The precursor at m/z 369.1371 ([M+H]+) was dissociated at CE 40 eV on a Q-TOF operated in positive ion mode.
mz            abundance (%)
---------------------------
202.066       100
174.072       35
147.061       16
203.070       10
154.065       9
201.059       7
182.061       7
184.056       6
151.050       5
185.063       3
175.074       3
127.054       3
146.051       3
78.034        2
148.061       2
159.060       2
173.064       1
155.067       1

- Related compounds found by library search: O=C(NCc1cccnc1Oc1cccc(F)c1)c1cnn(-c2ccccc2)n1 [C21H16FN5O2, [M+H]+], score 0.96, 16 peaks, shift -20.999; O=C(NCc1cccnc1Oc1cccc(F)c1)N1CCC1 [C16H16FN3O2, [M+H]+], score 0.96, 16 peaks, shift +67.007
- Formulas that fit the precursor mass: C21H21ClN2O2 (+1.8 ppm), C19H17FN4O3 (+3.7 ppm), C22H16N4O2 (+6.8 ppm); 102 CHNOPSFCl formulas within 10 ppm
- Elemental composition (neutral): C19H17FN4O3
- Key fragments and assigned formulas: 202.066 C12H9FNO+; 185.063 C12H8FN+; 184.056 C12H7FN+; 182.061 C12H8NO+; 174.072 C11H9FN+; 154.065 C11H8N+; 151.050 C7H7N2O2+
- Structural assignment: Cc1n[nH]c(=O)c(C(=O)NCc2cccnc2Oc2cccc(F)c2)c1C
